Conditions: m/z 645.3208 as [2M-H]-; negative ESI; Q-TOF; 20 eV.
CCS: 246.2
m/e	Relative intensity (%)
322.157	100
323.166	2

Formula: C16H22FN3O3
Fragments: 322.157 C16H21FN3O3-
Rdbe: 7
